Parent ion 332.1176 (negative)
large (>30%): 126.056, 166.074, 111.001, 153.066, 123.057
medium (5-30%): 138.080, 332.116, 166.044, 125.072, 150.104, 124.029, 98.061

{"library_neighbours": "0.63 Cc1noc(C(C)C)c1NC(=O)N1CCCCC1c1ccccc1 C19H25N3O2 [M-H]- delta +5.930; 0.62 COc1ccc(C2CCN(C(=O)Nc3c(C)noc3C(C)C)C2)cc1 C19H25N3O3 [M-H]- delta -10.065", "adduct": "[M-H]-", "candidate_formulas": "C17H20ClN3O2 (+1.4 ppm), C9H25Cl2N7S (-6.1 ppm), C18H23NOS2 (+8.3 ppm); 57 CHNOPSFCl formulas within 10 ppm", "formula": "C17H20ClN3O2", "precursor_ion": "C17H19ClN3O2-", "fragments": "166.044 C9H9ClN-, 153.066 C7H9N2O2-, 150.104 C8H12N3-, 125.072 C6H9N2O-, 123.057 C6H7N2O-, 111.001 C6H4Cl-", "groups": "urea; benzene ring; aryl chloride", "smiles": "Cc1noc(C(C)C)c1NC(=O)N1CCC1c1ccc(Cl)cc1", "instrument": "Bruker timsTOF Pro 2", "collision_energy": "20/40/60 eV combined", "ccs": "183.3"}
